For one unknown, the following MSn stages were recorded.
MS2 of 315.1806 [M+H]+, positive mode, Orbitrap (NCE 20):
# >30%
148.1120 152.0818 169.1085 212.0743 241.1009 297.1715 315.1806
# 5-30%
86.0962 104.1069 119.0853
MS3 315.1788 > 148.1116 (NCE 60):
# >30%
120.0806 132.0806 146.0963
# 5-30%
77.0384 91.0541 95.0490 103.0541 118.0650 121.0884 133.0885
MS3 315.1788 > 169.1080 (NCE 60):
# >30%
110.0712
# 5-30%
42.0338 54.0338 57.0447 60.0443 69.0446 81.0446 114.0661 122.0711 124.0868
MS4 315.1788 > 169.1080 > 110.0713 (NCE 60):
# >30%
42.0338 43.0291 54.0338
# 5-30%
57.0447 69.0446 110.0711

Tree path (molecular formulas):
C17H23N4O2+ -(C7H9N3O2)-> C10H14N+
C17H23N4O2+ -(C10H10O)-> C7H13N4O+ -(C2H5NO)-> C5H8N3+
What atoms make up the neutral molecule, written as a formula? C17H22N4O2
Proposed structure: Cc1nc(C2COCC2NC(=O)Cc2ccc(C)c(C)c2)n[nH]1
